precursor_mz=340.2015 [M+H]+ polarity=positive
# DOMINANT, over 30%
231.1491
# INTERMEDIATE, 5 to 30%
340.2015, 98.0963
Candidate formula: C20H25N3O2. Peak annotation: 231.1491 C14H19N2O+, 98.0963 C6H12N+. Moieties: urea, benzene ring, pyridine, piperidine. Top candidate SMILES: Cc1cccc(OCC2CCCN(C(=O)NCc3ccccc3)C2)n1. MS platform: Orbitrap ID-X. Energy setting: 15% (normalized).
